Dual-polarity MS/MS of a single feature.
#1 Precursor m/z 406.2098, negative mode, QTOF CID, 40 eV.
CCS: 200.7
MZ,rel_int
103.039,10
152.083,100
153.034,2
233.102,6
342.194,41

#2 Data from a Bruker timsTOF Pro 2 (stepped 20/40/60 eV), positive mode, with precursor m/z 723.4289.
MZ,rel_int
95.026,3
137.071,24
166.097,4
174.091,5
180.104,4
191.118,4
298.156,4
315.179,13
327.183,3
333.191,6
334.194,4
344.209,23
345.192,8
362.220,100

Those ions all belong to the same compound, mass 361.2116 from 406.2098 as [M+HCOO]-; 361.2108 from 723.4289 as [2M+H]+.
Formula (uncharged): C18H27N5O3. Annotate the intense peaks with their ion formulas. from the [2M+H]+ precursor, 362.220 C18H28N5O3+; 345.192 C18H25N4O3+; 344.209 C18H26N5O2+; 333.191 C17H25N4O3+; 137.071 C7H9N2O+. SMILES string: CC(C)n1cc(C(=O)NCC23CC(C(N)=O)(C2)C2(CCNCC2)O3)cn1.
